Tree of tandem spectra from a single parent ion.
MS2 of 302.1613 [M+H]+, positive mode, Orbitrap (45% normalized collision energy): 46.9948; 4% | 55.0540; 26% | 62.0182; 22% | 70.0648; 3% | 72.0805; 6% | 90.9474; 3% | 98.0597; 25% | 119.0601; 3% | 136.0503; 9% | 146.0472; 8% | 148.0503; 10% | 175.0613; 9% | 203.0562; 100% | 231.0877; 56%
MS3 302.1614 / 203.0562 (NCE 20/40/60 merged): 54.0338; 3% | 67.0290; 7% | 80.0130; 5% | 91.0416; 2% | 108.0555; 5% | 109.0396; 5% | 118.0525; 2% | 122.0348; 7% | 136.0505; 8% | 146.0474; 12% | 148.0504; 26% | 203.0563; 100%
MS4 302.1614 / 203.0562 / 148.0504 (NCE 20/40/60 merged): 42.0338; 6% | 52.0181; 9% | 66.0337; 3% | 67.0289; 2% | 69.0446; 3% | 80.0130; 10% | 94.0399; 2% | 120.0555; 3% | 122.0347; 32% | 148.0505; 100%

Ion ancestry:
C15H20N5O2+, minus C6H13N gives C9H7N4O2+, minus C2HNO gives C7H6N3O+
Formula: C15H19N5O2
Smiles: CCOc1ccc(-n2ncc(C(=O)N3CCCC3)c2C)nn1
